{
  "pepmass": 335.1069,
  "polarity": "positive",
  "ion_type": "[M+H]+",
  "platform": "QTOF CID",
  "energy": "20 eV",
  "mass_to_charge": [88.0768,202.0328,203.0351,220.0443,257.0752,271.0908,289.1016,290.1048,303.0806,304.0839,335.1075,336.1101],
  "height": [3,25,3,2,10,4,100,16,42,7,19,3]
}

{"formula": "C16H18N2O4S", "smiles": "COCC(C)(NC(=O)c1csc(-c2ccccc2C)n1)C(=O)O"}
